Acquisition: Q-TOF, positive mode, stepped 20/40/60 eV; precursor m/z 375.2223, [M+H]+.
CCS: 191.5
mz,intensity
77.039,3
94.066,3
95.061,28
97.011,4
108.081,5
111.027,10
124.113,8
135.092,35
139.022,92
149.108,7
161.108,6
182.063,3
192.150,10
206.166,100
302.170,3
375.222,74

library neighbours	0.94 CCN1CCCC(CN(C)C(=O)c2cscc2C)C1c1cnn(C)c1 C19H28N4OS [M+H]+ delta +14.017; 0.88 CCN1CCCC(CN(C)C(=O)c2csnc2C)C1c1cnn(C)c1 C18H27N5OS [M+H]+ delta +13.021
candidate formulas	C20H30N4OS (+2.6 ppm), C17H26N8O2 (-7.6 ppm), C20H35FOS2 (+9.9 ppm); 45 CHNOPSFCl formulas within 10 ppm
formula	C20H30N4OS
fragments	206.166 C12H20N3+, 192.150 C11H18N3+, 149.108 C9H13N2+, 139.022 C7H7OS+, 135.092 C8H11N2+, 124.113 C8H14N+, 111.027 C6H7S+, 95.061 C5H7N2+
groups	amide; tertiary amine; piperidine; thiophene; pyrazole
smiles	C1CCN(CC)C(c2cnn(C)c2)C1CN(C)C(=O)c1sccc1CC
name	3-ethyl-N-{[(2R,3S)-1-ethyl-2-(1-methyl-1H-pyrazol-4-yl)piperidin-3-yl]methyl}-N-methylthiophene-2-carboxamide
